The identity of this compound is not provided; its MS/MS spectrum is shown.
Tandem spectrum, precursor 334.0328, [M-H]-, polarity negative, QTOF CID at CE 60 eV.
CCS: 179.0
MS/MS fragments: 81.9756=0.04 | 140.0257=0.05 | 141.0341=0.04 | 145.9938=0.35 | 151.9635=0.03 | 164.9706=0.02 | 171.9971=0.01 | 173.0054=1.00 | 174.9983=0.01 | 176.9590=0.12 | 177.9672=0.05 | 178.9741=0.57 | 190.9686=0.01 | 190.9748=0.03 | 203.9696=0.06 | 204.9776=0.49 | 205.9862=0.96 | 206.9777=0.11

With [M-H]- as the ion type, we get M = 334.0328 + 1.0073 = 335.0401.
Considering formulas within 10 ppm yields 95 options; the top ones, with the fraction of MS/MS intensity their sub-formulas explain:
C14H13N3O3S2 +0.7 ppm, 100%
C9H16F2NO6PS -1.0 ppm, 100%
C7H10F4N5O4P -1.7 ppm, 99%
Equal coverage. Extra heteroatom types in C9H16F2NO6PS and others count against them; C14H13N3O3S2 stands (+0.7 ppm, RDBE 10).
Subformula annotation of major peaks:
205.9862 C8H4N3S2-, loss of C6H8O3
203.9696 C8H2N3S2-, loss of C6H10O3
Annotation: C(OC1CCOC1)C(=O)Nc1nc2ccc3scnc3c2s1, C14H13N3O3S2
